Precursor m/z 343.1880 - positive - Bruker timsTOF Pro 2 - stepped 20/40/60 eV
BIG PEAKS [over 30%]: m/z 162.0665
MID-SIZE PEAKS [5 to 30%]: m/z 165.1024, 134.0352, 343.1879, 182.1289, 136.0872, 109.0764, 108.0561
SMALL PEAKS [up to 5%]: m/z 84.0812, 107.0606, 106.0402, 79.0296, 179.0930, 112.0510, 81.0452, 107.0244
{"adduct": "[M+H]+", "formula": "C17H22N6O2", "smiles": "CCc1nc(C2(NC(=O)Nc3cnc(C4CC4)nc3)CCCC2)no1"}
